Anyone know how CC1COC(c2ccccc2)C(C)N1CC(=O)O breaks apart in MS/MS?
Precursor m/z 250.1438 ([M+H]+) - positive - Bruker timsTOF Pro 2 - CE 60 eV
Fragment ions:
Tall: 115.055 91.055 77.039 105.071 103.055 79.055 130.066 | Medium: 117.071 128.063 132.081 117.058 144.082 129.070 127.055 70.066 118.065
CCS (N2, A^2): 156.1
